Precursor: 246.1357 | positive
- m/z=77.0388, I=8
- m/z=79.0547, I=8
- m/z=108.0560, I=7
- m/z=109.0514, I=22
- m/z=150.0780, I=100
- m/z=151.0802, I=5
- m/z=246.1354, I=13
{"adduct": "[M+H]+", "neutral_mass": "245.1277", "candidate_formulas": "C12H15N5O (+3.1 ppm), C12H23NS2 (+5.0 ppm), C11H19NO5 (+8.6 ppm); 8 CHNOPSFCl formulas within 10 ppm", "formula": "C12H15N5O", "fragments": "150.0780 C6H8N5+, 79.0547 C6H7+, 77.0388 C6H5+", "groups": "alcohol, pyrimidine", "smiles": "n1c(C)cc(NC2C=CC(CO)C2)n2ncnc12", "instrument": "Bruker timsTOF Pro 2", "collision_energy": "stepped 20/40/60 eV", "ccs": "155.9"}
